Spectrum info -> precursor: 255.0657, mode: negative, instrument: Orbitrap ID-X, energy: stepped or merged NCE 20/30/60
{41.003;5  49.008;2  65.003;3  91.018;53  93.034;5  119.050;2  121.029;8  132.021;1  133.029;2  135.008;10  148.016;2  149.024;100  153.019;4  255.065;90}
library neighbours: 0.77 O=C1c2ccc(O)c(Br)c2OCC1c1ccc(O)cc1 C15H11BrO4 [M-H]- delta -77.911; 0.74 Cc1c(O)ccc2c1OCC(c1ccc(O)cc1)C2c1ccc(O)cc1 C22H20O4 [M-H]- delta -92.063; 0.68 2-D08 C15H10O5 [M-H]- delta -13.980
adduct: [M-H]-
formula: C15H12O4
precursor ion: C15H11O4-
class: Isoflavans
smiles: O=C1c2ccc(O)cc2OCC1c1ccc(O)cc1
name: dihydrodaidzein
